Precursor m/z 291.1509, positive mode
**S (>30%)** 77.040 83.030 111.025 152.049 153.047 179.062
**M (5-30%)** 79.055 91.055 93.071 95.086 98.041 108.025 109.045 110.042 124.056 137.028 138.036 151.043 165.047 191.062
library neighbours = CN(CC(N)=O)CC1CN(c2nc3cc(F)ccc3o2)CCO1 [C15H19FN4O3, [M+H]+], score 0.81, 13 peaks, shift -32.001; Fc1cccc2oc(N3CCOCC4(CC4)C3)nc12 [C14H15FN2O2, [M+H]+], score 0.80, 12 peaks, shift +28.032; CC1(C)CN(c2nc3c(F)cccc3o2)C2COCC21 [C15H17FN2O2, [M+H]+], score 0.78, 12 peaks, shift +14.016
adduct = [M+H]+
candidate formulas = C7H21F2N6O2P (+1.6 ppm), C16H19FN2O2 (+2.0 ppm), C15H24ClFO2 (-4.4 ppm); 19 CHNOPSFCl formulas within 10 ppm
formula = C16H19FN2O2
diagnostic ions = 109.045 = fluorobenzyl
rdbe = 8
smiles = c1(F)ccc2oc(NC3CCOC4(CCCC4)C3)nc2c1
instrument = Bruker timsTOF Pro 2
collision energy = 60 eV
ccs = 166.5
